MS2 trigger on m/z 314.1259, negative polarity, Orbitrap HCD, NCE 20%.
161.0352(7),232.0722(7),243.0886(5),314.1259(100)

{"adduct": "[M-H]-", "neutral_mass": "315.1331", "candidate_formulas": "C15H17N5O3 (+0.1 ppm), C13H19F2N5S (+0.8 ppm), C12H18FN5O4 (-3.5 ppm); 17 CHNOPSFCl formulas within 5 ppm", "formula": "C15H17N5O3", "fragments": "243.0886 C12H11N4O2-; 232.0722 C11H10N3O3-; 161.0352 C8H5N2O2-", "smiles": "Cn1nccc1C(=O)Nc1ccc(C(=O)NCCC(N)=O)cc1", "name": "N-{4-[(2-carbamoylethyl)carbamoyl]phenyl}-1-methyl-1H-pyrazole-5-carboxamide"}
